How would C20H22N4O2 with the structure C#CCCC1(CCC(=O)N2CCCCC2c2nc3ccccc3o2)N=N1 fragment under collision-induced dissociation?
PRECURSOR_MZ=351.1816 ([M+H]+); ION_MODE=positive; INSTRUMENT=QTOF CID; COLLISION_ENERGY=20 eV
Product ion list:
strong (>30%): 84.081 [C5H10N+]
medium (5-30%): 120.045 [C7H6NO+] 203.118 [C12H15N2O+] 204.139 [C13H18NO+] 229.098 [C13H13N2O2+] 323.175 [C20H23N2O2+]
weak (<5%): 70.065 [C4H8N+] 91.055 [C7H7+] 186.092 [C12H12NO+] 240.102 [C15H14NO2+] 351.181 [C20H23N4O2+]
